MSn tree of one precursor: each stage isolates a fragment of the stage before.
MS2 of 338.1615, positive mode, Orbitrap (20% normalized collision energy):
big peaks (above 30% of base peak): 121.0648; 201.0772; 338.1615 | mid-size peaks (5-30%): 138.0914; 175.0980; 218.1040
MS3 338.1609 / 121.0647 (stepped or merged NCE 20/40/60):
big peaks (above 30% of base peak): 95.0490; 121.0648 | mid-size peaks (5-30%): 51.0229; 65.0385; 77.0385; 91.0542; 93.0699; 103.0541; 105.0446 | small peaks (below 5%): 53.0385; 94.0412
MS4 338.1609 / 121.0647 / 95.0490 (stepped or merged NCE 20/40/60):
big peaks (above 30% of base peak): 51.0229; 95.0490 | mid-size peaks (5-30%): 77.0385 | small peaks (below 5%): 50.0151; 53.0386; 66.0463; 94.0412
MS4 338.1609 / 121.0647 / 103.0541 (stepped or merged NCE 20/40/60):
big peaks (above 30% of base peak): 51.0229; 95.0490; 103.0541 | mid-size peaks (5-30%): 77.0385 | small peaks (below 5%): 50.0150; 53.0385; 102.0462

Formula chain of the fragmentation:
C18H20N5O2+, minus C10H11N5O gives C8H9O+, minus C2H2 gives C6H7O+
C18H20N5O2+, minus C10H11N5O gives C8H9O+, minus H2O gives C8H7+
{"adduct": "[M+H]+", "formula": "C18H19N5O2", "smiles": "O=C(NCCc1ccc(O)cc1)Nc1ccn(Cc2ccccn2)n1"}
